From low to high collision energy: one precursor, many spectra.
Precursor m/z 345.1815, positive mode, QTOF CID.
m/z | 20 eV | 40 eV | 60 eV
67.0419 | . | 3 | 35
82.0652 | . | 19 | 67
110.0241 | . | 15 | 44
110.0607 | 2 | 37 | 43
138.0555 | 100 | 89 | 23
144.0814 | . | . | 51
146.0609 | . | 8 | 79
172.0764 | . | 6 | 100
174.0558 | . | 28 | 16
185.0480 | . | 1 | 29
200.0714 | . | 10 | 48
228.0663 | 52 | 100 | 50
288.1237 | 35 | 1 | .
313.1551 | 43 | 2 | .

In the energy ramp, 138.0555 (C7H8NO2+) starts as the base peak and 172.0764 (C11H10NO+) ends as it.
Question: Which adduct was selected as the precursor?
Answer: [M+H]+
Question: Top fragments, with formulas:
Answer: 313.1551 C18H21N2O3+, 288.1237 C16H18NO4+, 228.0663 C13H10NO3+, 200.0714 C12H10NO2+, 174.0558 C10H8NO2+, 172.0764 C11H10NO+, 146.0609 C9H8NO+, 138.0555 C7H8NO2+
Question: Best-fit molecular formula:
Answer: C19H24N2O4
Question: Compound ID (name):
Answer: methyl 5-[1-(cyclopropylcarbamoyl)cyclobutaneamido]-2,3-dimethylbenzoate
Question: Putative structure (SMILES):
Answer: COC(=O)c1cc(NC(=O)C2(C(=O)NC3CC3)CCC2)cc(C)c1C
